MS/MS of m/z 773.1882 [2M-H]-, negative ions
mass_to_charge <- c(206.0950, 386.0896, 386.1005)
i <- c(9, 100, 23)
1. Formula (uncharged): C17H17ClF3N3O2
2. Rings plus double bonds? 9
3. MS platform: Bruker timsTOF Pro 2
4. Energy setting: 40 eV
5. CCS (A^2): 266.0
